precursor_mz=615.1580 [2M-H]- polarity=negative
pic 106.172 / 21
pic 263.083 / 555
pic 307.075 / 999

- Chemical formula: C14H16N2O4S
- Instrument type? Bruker timsTOF Pro 2
- Energy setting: 20 eV
- Collision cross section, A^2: 245.2
